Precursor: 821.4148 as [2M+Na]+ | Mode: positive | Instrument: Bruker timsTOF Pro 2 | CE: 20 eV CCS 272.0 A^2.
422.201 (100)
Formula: C20H28F3N3O2
